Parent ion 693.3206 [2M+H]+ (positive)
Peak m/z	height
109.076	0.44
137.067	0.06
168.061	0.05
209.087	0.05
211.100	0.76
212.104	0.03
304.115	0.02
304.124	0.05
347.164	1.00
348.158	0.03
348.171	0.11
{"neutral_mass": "346.1560", "formula": "C18H23ClN4O", "fragments": "347.164 C18H24ClN4O+; 211.100 C11H16ClN2+; 109.076 C6H9N2+", "smiles": "Cc1n[nH]c(C)c1CC(=O)N1CCN(c2cccc(Cl)c2C)CC1", "instrument": "Bruker timsTOF Pro 2", "collision_energy": "60 eV", "ccs": "290.5"}
